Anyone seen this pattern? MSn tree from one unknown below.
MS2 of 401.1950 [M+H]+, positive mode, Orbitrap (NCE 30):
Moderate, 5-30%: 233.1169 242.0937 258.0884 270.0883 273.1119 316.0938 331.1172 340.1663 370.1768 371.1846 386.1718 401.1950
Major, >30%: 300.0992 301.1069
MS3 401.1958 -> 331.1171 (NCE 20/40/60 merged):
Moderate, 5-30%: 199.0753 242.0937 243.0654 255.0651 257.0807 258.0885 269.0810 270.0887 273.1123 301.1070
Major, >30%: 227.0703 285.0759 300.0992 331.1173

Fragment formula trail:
C23H29O6+ -(C5H10)-> C18H19O6+
FORMULA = C23H28O6
CLASS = Hydrolyzable tannins
NP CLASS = Shikimates and Phenylpropanoids; Lignans
SMILES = COc1cc2c(c(OC)c1OC)-c1c(cc3c(c1OC)OCO3)CC(C)C(C)C2
REPORTED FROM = Schisandra chinensis, Schisandra sphenanthera, Schisandra rubriflora and others
